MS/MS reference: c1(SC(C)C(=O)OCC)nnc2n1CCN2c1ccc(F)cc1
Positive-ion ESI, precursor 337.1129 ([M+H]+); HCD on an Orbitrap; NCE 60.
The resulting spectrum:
Major (> 30 %):
236.0530; 205.0886 [C10H10FN4+]; 77.0053 [C2H5OS+]; 178.0775; 237.0608 [C10H10FN4S+]
Moderate (5–30 %):
235.0451 [C10H8FN4S+]; 166.0120; 207.0389; 124.0555 [C7H7FN+]; 203.0728 [C10H8FN4+]; 58.9948 [C2H3S+]; 180.0932
